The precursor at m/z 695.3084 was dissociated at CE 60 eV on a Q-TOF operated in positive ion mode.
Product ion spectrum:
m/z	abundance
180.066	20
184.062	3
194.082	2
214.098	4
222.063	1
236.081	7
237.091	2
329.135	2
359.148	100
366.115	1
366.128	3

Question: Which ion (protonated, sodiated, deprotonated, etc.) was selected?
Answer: [2M+Na]+
Question: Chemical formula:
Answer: C19H20N4O2
Question: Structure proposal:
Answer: C1(c2cccn2C)COCCN1C(=O)c1ccn(-c2ccccc2)n1
Question: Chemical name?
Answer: 3-(1-methyl-1H-pyrrol-2-yl)-4-(1-phenyl-1H-pyrazole-3-carbonyl)morpholine
